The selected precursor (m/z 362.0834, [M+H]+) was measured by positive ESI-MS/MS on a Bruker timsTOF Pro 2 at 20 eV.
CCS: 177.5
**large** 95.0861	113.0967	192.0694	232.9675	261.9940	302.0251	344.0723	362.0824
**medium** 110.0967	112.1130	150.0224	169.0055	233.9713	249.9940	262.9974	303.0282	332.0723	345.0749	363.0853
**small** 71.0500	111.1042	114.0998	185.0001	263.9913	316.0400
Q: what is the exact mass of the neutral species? 361.0751. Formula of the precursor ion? C15H21ClNO5S+. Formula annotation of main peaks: 344.0723 C15H19ClNO4S+, 302.0251 C12H13ClNO4S+, 261.9940 C9H9ClNO4S+, 232.9675 C8H6ClO4S+, 113.0967 C7H13O+. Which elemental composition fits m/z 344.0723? C15H19ClNO4S+. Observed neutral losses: H2O (water) to 344.0723. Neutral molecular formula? C15H20ClNO5S. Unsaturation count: 6. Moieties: sulfonamide; benzene ring; aryl chloride. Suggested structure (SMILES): O=S(=O)(NCCC1CCCCO1)c1cc2c(cc1Cl)OCCO2.
